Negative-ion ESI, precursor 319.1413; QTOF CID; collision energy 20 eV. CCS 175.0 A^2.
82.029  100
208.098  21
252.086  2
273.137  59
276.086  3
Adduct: [M+HCOO]-
Formula: C14H18N4O2
Groups: aniline nitrogen; urea; benzene ring
Smiles: Cc1cc(CNC(=O)NCCNc2ccccc2)no1
